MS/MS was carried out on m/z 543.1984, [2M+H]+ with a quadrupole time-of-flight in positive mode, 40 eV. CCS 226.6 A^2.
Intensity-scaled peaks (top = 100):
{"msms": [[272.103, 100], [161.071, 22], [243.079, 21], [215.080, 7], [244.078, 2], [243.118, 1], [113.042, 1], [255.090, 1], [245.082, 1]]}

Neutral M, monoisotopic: 271.0957
Candidate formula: C14H13N3O3
Count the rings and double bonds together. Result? 10
Can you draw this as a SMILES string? O=C1CC(C(=O)Nc2ccc(-c3cnco3)cc2)CN1
Which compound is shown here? N-[4-(1,3-oxazol-5-yl)phenyl]-5-oxopyrrolidine-3-carboxamide
